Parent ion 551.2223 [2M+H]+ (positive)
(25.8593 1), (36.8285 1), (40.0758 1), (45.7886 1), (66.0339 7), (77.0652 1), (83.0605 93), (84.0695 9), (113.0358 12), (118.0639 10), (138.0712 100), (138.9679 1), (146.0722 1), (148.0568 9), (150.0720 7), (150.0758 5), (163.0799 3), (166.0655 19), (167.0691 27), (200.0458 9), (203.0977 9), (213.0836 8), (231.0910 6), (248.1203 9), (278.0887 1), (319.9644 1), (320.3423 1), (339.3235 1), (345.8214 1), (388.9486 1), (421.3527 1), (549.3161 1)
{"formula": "C14H14FN3O2", "fragments": "138.0712 C8H9FN+, 118.0639 C8H8N+, 83.0605 C4H7N2+", "smiles": "N#CCCC1NC(=O)C(Cc2cccc(F)c2)NC1=O", "instrument": "Bruker timsTOF Pro 2", "collision_energy": "60 eV", "ccs": "220.9"}
